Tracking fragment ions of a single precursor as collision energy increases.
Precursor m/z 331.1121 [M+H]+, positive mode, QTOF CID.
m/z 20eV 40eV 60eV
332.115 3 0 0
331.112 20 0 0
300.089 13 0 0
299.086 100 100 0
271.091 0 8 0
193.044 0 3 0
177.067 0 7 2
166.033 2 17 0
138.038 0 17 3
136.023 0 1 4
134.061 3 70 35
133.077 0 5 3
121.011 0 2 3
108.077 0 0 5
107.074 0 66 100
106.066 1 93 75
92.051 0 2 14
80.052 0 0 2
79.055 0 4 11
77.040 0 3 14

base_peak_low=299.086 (C16H15N2O2S+); base_peak_high=107.074 (C7H9N+)
What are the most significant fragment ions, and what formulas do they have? 299.086 C16H15N2O2S+, 166.033 C8H8NOS+, 138.038 C7H8NS+, 134.061 C8H8NO+, 107.074 C7H9N+, 106.066 C7H8N+, 92.051 C6H6N+, 77.040 C6H5+. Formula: C17H18N2O3S. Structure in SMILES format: COC(=O)c1c(C2CC2)csc1NC(=O)Cc1ccc(C)nc1.
